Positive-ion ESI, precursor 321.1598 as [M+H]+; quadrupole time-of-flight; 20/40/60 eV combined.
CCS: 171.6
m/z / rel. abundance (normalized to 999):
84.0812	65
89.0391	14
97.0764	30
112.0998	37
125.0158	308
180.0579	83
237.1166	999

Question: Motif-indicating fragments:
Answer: 125.0158 = chlorobenzyl
Question: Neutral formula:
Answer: C15H21ClN6
Question: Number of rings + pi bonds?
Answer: 8
Question: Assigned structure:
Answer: CC(c1nnnn1C)N1CCN(Cc2cccc(Cl)c2)CC1
